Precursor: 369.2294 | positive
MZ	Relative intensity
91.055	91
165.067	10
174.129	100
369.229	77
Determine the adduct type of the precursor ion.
[M+H]+
Q: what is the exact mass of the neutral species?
368.2212
Based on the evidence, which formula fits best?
C21H28N4O2
Identify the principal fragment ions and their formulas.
174.129 C12H16N+; 165.067 C8H9N2O2+; 91.055 C7H7+
Which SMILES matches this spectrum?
C1CC(N(C)C(=O)c2nn3c(c2C)OCCC3)CCN1Cc1ccccc1
Instrument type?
Bruker timsTOF Pro 2
Which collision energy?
stepped 20/40/60 eV
CCS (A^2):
191.9
